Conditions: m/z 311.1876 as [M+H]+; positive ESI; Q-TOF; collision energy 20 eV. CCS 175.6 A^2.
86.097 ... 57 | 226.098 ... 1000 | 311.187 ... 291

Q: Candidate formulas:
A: C16H27N2O2P (-2.2 ppm), C18H22N4O (+3.1 ppm), C8H20F2N10O (+4.4 ppm); 22 CHNOPSFCl formulas within 10 ppm
Q: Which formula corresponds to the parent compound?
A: C18H22N4O
Q: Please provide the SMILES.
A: CCN(C(=O)Nc1c2c(nn1-c1ccccc1)CCC2)C1CC1
